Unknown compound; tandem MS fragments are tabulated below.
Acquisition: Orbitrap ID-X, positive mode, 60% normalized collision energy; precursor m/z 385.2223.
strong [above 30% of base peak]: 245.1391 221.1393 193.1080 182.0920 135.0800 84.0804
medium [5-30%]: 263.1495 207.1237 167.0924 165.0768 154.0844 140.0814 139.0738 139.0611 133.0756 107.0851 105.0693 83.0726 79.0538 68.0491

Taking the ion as [M+H]+, the neutral mass is 385.2223 - 1.0073 = 384.2150 Da.
My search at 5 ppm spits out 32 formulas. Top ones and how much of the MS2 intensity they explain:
C15H29N8O2P -0.2 ppm, 100%
C14H25FN10O2 +1.1 ppm, 100%
C21H28N4O3 -2.9 ppm, 100%
Coverage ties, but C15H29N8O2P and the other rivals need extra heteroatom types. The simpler C21H28N4O3 is right (-2.9 ppm; RDBE 10).
Fragment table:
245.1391 C13H17N4O+, loss of C8H12O2
221.1393 C11H17N4O+, loss of C10H12O2
193.1080 C9H13N4O+, loss of C12H16O2
182.0920 C8H12N3O2+, loss of C13H17NO
84.0804 C5H10N+, loss of C16H19N3O3; tetrahydropyridinium (piperidine type)
These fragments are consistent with N-[1-ETHYL-6-OXO-5-(PIPERIDIN-1-YL)-1,6-DIHYDROPYRIDAZIN-4-YL]-2-(4-ETHYLPHENOXY)ACETAMIDE, C21H28N4O3 (CCc1ccc(OCC(=O)Nc2cnn(CC)c(=O)c2N2CCCCC2)cc1).
